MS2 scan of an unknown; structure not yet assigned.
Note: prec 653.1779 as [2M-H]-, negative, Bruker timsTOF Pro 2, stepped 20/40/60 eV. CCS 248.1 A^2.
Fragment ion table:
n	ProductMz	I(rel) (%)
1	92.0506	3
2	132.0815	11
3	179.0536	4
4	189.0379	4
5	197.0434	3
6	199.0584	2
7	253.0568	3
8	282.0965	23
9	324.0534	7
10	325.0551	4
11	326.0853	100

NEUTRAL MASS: 327.0929
PRECURSOR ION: C36H33N2O6S2-
FRAGMENTS: 326.0853 C18H16NO3S-; 282.0965 C17H16NOS-; 132.0815 C9H10N-
FORMULA: C18H17NO3S
RDBE: 11
GROUPS: carboxylic acid, amide, benzene ring
NAME: 1-[4-methyl-2-(phenylsulfanyl)benzoyl]azetidine-3-carboxylic acid
SMILES: c1ccccc1Sc1cc(C)ccc1C(=O)N1CC(C(=O)O)C1
